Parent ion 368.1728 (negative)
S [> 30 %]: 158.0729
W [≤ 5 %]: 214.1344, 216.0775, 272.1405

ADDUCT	[M-H]-
FORMULA	C19H23N5O3
FRAGMENTS	216.0775 C11H10N3O2-; 214.1344 C13H16N3-; 158.0729 C9H8N3-
RDBE	11
GROUPS	amide, benzene ring, pyrazole
SMILES	Cc1noc(COCC(=O)Nc2cc(-c3ccccc3)nn2C(C)(C)C)n1
INSTRUMENT	Bruker timsTOF Pro 2
COLLISION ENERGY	40 eV
CCS	213.1
